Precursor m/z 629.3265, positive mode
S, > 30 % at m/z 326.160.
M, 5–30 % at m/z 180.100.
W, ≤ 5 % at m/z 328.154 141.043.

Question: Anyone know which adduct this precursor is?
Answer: [2M+Na]+
Question: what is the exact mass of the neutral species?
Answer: 303.1695
Question: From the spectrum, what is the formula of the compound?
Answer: C15H21N5O2
Question: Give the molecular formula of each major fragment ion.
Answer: 326.160 C15H21N5NaO2+; 180.100 C8H15NNaO2+
Question: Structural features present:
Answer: ester, methoxy, secondary amine, benzene ring
Question: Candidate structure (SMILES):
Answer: COC(=O)C(NCc1nnnn1-c1ccccc1)C(C)(C)C
Question: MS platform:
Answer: Bruker timsTOF Pro 2
Question: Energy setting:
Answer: 20/40/60 eV combined
Question: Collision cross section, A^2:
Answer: 245.9
